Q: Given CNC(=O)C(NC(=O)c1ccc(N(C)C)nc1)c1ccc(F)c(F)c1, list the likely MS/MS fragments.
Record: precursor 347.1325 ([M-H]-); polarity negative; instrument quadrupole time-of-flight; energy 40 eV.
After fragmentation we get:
m/z        intensidad asignación
================================
76.0195    4          C5H2N-
93.0134    4          C6H2F-
113.0207   69         C6H3F2-
121.0773   100        C7H9N2-
138.0170   3          C7H2F2N-
140.0316   38         C7H4F2N-
140.0374   10
168.0267   79         C8H4F2NO-
256.0689   3          C14H8F2N3-
290.1115   37         C15H14F2N3O-
